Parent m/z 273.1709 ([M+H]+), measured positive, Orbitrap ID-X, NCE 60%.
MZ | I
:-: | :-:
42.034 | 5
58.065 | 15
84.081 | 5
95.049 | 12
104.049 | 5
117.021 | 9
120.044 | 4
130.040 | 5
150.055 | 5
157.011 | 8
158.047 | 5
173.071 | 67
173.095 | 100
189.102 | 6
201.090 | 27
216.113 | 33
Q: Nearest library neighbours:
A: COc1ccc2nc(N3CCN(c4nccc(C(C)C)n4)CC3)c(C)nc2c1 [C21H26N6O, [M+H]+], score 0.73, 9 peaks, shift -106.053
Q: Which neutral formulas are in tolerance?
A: C15H20N4O (-0.3 ppm), C7H22ClFN8 (-1.4 ppm), C15H28S2 (+1.4 ppm), C12H21FN4O2 (-4.5 ppm), C14H24O5 (+4.6 ppm); 6 CHNOPSFCl formulas within 5 ppm
Q: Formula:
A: C15H20N4O
Q: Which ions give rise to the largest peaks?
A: 216.113 C12H14N3O+; 201.090 C11H11N3O+; 173.095 C10H11N3+; 173.071 C10H9N2O+; 58.065 C3H8N+
Q: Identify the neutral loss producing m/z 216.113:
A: C3H7N
Q: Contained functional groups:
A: methoxy, tertiary amine, benzene ring, piperazine
Q: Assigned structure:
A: n1c(C)c(N2CCN(C)CC2)nc2ccc(OC)cc12
